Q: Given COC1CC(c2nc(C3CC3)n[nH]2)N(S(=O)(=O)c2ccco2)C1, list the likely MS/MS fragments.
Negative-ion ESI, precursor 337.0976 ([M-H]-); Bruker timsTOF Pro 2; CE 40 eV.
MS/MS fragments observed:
67.0194	18
77.9655	4
130.9807	98
134.0720	10
145.9913	31
146.0721	100
148.0877	15
163.0745	15
173.0835	9
178.0987	26
305.0718	2
Collision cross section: 171.9
